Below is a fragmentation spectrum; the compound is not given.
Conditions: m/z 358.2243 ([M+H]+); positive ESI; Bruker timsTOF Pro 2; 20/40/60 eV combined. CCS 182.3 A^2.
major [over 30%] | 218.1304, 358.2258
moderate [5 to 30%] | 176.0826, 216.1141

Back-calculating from [M+H]+, 358.2243 - 1.0073 yields a neutral mass of 357.2170 Da.
Neutral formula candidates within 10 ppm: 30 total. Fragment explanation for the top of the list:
C19H27N5O2 +1.5 ppm, 100%
C16H28FN5O3 -1.7 ppm, 100%
C14H28ClN9 +3.9 ppm, 100%
C11H32ClN9S -5.5 ppm, 88%
C12H32FN7S2 +7.2 ppm, 88%
The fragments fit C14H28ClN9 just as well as C19H27N5O2, but the true formula is C19H27N5O2 (+1.5 ppm, RDBE 9).
Proposed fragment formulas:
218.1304 C12H16N3O+, loss of C7H12N2O
216.1141 C12H14N3O+, loss of C7H14N2O
176.0826 C9H10N3O+, loss of C10H18N2O
Rough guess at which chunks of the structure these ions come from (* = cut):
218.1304 *C(=O)NCc1cc(C)nc(N2CCCC2)c1
216.1141 *C(=O)NCc1cc(C)nc(N2CCCC2)c1
Result: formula C19H27N5O2, SMILES Cc1cc(CNC(=O)N2CCC3(CNC(=O)C3)C2)cc(N2CCCC2)n1
